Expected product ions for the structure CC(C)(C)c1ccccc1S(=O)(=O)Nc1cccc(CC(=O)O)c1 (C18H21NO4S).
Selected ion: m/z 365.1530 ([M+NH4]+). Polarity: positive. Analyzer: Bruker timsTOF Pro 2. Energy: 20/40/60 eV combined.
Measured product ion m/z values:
big peaks (> 30 %): 151.0633; 106.0654
mid-size peaks (5–30 %): 330.1163; 91.0544
small peaks (≤ 5 %): 302.1211; 274.0539; 348.1275; 182.0965
